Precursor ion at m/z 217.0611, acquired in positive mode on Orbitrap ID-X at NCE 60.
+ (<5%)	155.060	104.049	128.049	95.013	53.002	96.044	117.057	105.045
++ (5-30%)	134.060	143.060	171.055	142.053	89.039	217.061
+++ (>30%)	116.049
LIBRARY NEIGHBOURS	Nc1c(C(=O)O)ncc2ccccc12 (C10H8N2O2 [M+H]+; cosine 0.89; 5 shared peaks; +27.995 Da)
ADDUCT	[M+H]+
FORMULA	C11H8N2O3
FRAGMENTS	171.055 C10H7N2O+, 143.060 C9H7N2+, 142.053 C9H6N2+
SMILES	O=C(O)c1ccc(-c2ccccn2)[nH]c1=O
